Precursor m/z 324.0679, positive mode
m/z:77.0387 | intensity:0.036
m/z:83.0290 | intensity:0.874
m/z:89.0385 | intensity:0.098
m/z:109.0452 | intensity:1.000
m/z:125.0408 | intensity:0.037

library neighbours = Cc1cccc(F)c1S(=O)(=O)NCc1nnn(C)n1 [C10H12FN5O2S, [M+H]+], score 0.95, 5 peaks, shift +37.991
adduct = [M+H-NH3]+
formula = C13H16F4N2O2S
diagnostic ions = 109.0452 = fluorobenzyl; 77.0387 = phenyl
name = 1-(2-fluoro-3-methylbenzenesulfonyl)-6-(trifluoromethyl)piperidin-3-amine
smiles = FC(F)(F)C1CCC(N)CN1S(=O)(=O)c1cccc(C)c1F
instrument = Bruker timsTOF Pro 2
collision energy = 60 eV
ccs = 152.6
